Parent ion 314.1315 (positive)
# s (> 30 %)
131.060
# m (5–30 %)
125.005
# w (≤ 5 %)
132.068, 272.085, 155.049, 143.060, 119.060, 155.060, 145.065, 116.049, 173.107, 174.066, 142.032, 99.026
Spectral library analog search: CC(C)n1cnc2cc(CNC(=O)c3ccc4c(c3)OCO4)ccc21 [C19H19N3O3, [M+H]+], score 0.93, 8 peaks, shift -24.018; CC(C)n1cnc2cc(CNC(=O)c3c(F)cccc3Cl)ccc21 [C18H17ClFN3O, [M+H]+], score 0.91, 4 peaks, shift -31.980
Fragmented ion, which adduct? [M+H]+
Possible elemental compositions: C11H22Cl2FN5 (+1.9 ppm), C12H19F4N3S (+2.1 ppm), C17H19N3OS (-2.1 ppm), C10H16FN9S (+2.8 ppm), C9H21ClFN7S (-3.0 ppm); 17 CHNOPSFCl formulas within 5 ppm
Deduce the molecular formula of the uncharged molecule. C17H19N3OS
Annotated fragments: 272.085 C14H14N3OS+; 132.068 C8H8N2+; 131.060 C8H7N2+; 125.005 C6H5OS+
Anyone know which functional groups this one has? amide; benzene ring; thiophene; imidazole
SMILES: Cc1ccc(C(=O)NCc2ccc3c(c2)ncn3C(C)C)s1
What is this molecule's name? 5-METHYL-N-{[1-(PROPAN-2-YL)-1H-1,3-BENZODIAZOL-5-YL]METHYL}THIOPHENE-2-CARBOXAMIDE
Instrument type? Orbitrap ID-X
Energy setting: 60% (normalized)
